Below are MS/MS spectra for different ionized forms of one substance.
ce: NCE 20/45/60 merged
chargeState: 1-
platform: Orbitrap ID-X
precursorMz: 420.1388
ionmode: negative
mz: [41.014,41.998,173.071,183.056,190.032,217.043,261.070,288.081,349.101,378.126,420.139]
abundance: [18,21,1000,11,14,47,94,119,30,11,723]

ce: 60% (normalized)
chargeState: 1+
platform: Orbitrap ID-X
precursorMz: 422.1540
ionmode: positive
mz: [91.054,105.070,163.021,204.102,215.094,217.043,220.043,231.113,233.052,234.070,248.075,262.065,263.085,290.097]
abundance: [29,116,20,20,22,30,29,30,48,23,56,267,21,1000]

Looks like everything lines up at 421.1461 from 420.1388 as [M-H]-, 421.1467 from 422.1540 as [M+H]+ neutral.
What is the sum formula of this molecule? C23H23N3O3S
Which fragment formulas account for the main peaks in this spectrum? from the [M+H]+ precursor, 233.052 C12H11NO2S+, 105.070 C8H9+
Output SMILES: CCN1C(=O)COc2ccc(-c3nc(NC(=O)CCc4ccccc4)sc3C)cc21
